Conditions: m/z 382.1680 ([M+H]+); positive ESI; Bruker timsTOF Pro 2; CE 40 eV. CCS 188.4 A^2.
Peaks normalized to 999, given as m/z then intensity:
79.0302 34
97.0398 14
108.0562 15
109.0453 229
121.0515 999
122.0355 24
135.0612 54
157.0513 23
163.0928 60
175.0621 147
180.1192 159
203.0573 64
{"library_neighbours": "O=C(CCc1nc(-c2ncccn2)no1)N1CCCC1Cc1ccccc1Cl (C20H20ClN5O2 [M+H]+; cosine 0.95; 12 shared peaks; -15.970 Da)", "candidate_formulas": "C20H20FN5O2 (+1.6 ppm), C17H21F6N3 (-8.5 ppm), C9H26Cl2FN9O2 (+9.6 ppm); 81 CHNOPSFCl formulas within 10 ppm", "formula": "C20H20FN5O2", "groups": "amide, benzene ring, pyrrolidine, pyrimidine, aryl fluoride", "smiles": "O=C(CCc1nc(-c2ncccn2)no1)N1CCCC1Cc1ccc(F)cc1"}
